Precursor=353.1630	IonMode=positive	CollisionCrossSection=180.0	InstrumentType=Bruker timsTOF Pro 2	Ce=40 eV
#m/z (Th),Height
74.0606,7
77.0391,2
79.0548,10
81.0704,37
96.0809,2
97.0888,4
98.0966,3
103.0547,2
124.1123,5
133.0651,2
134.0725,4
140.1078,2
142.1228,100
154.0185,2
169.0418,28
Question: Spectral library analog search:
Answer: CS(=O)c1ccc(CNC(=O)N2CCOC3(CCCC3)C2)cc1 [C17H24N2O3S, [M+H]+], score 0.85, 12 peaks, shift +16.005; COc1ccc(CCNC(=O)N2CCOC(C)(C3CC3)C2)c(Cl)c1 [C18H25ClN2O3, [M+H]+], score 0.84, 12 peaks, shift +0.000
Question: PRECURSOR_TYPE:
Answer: [M+H]+
Question: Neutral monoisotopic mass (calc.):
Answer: 352.1554
Question: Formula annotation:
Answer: C18H25ClN2O3
Question: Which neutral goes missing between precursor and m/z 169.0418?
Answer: C9H16N2O2
Question: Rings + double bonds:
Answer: 7
Question: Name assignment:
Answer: N-[2-(2-chloro-4-methoxyphenyl)ethyl]-6-oxa-9-azaspiro[4.5]decane-9-carboxamide
Question: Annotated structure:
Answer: COc1ccc(CCNC(=O)N2CCOC3(CCCC3)C2)c(Cl)c1
